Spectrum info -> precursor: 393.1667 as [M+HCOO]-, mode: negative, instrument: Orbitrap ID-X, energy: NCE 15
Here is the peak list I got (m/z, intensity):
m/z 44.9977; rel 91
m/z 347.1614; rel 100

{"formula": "C18H24N2O5", "fragments": "347.1614 C18H23N2O5-; 44.9977 CHO2-", "smiles": "c1ccc(C(=O)NC2CC(C(=O)OC)N(C(=O)OC(C)(C)C)C2)cc1"}
